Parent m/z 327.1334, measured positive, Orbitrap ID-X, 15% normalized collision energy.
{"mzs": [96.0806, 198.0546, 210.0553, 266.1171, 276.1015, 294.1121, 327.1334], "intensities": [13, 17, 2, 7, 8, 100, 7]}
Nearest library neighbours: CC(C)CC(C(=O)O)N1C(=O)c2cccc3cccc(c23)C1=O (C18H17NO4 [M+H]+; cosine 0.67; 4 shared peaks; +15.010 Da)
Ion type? [M+H]+
Determine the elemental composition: C18H18N2O4
Fragment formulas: 294.1121 C18H16NO3+; 276.1015 C18H14NO2+; 266.1171 C17H16NO2+; 198.0546 C12H8NO2+; 96.0806 C6H10N+
Rings/DBs: 11
Chemical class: Organoheterocyclic compounds > Isoquinolines and derivatives > Isoquinolones and derivatives
Please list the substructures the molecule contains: amide, imide, benzene ring
Give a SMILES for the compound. O=C(CCCCCN1C(=O)c2cccc3cccc(c23)C1=O)NO
Compound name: scriptaid
